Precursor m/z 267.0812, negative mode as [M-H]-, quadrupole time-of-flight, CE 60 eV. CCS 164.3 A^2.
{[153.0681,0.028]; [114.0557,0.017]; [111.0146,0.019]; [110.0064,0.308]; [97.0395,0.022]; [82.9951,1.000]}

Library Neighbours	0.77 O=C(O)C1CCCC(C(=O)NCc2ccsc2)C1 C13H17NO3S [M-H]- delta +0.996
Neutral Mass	268.0882
Formula	C12H16N2O3S
Name	(2R)-1-({[(thiophen-2-yl)methyl]carbamoyl}methyl)pyrrolidine-2-carboxylic acid
Smiles	O=C(CN1CCCC1C(=O)O)NCc1cccs1
